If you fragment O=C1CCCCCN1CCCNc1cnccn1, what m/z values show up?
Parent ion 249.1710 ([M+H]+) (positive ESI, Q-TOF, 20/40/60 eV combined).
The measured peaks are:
154.123   100
98.097   43
126.092   25
249.171   24
108.056   4
136.087   3
Ion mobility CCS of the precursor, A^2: 157.5
